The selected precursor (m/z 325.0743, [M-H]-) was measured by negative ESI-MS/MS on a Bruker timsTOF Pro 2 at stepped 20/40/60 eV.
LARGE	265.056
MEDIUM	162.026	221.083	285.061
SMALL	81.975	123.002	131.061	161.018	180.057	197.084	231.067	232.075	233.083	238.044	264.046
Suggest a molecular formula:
C14H13F3N4S
Any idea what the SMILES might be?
Cc1ccc2[nH]c(SCc3nccn3CC(F)(F)F)nc2c1
